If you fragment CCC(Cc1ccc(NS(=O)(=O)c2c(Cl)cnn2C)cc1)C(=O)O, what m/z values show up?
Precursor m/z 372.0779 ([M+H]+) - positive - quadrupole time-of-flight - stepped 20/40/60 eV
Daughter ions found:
Abundant (> 30 %): 284.0260
Less abundant (5–30 %): 80.0380 104.0507 131.0738 146.0973 168.0122 178.9685 326.0731 354.0684
Low abundance (≤ 5 %): 106.0663 131.0015
Ion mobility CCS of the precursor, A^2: 171.9
